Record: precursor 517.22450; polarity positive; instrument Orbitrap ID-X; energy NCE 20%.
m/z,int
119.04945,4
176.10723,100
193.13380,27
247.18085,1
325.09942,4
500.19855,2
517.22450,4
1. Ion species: [M+H]+
2. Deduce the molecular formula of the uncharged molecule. C31H33ClN2O3
3. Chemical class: Homoisoflavonoids / Homoisoflavones
4. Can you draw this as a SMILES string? Cc1ccc(C(=O)N(CCCN)C(c2oc3cc(Cl)ccc3c(=O)c2Cc2ccccc2)C(C)C)cc1
